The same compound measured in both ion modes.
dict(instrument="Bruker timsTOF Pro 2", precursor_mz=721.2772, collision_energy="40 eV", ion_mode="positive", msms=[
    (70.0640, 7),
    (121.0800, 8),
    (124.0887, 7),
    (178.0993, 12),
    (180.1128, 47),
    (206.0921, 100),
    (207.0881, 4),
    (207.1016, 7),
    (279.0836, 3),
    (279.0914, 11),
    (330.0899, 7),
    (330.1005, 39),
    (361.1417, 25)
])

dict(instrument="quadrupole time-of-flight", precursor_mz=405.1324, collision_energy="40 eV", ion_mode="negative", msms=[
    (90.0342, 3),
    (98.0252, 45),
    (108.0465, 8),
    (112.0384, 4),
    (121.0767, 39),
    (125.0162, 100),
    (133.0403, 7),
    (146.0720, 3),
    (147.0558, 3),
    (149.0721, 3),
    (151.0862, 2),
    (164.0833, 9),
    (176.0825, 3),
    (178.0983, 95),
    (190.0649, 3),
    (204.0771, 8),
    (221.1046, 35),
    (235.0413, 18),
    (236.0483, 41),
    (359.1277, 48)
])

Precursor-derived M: 360.1350 from 721.2772 as [2M+H]+; 360.1342 from 405.1324 as [M+HCOO]-.
Question: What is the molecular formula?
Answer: C18H21ClN4O2
Question: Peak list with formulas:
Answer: from the [M+HCOO]- precursor, 359.1277 C18H20ClN4O2-, 236.0483 C12H11ClNO2-, 178.0983 C9H12N3O-, 125.0162 C7H6Cl-, 98.0252 C4H4NO2-
Question: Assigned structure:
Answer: CN1C(=O)CC(C(=O)NCCc2cccc(Cl)c2)C1c1cnn(C)c1
